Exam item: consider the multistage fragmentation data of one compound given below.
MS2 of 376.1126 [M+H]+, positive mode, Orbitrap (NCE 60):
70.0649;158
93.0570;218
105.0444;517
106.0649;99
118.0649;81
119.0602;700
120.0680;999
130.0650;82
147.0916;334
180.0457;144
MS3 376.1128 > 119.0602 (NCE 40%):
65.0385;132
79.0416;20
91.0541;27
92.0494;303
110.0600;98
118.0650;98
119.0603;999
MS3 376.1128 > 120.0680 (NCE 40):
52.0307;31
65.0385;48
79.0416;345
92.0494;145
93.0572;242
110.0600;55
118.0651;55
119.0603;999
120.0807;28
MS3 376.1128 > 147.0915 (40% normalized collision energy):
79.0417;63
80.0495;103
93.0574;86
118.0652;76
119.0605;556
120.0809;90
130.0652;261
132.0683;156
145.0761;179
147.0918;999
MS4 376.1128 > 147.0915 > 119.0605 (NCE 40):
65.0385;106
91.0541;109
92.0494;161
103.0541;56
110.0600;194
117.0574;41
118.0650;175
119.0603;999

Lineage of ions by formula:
C18H19FN3O3S+ -(C11H12FNO3S)-> C7H7N2+
C18H19FN3O3S+ -(C11H11FNO3S)-> C7H8N2+
C18H19FN3O3S+ -(C9H8FNO3S)-> C9H11N2+ -(C2H4)-> C7H7N2+
{"formula": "C18H18FN3O3S", "smiles": "C1CCN(S(=O)(=O)c2cc3c(cc2F)NC(=O)CC3)C1c1cccnc1"}
